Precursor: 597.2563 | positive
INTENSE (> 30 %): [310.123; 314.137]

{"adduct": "[2M+Na]+", "neutral_mass": "287.1333", "formula": "C14H19F2NO3", "precursor_ion": "C28H38F4N2NaO6+", "instrument": "Bruker timsTOF Pro 2", "collision_energy": "20/40/60 eV combined", "ccs": "236.3"}
